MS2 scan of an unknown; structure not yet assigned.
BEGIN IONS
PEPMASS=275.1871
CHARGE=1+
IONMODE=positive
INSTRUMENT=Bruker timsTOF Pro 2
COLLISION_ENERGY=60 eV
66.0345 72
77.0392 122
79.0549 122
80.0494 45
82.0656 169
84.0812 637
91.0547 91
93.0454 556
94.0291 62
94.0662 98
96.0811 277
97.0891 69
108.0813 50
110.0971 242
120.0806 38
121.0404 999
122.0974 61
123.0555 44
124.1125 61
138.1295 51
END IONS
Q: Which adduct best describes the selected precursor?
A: [M+H]+
Q: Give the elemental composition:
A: C15H22N4O
Q: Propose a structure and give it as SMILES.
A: Cc1ncncc1C(=O)N1CCCC1C1CCCN1C
